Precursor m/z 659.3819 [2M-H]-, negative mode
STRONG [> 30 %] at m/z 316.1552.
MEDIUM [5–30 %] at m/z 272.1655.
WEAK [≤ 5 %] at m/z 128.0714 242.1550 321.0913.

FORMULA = C19H26N2O3
FRAGMENTS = 272.1655 C17H22NO2-
GROUPS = amide, alcohol, benzene ring, piperidine
NAME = 1-(3,5-dimethylbenzoyl)-N-[(1s,3s)-3-hydroxycyclobutyl]piperidine-3-carboxamide
SMILES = C1C(C(=O)NC2CC(O)C2)CCCN1C(=O)c1cc(C)cc(C)c1
INSTRUMENT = Bruker timsTOF Pro 2
COLLISION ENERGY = stepped 20/40/60 eV
CCS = 254.2
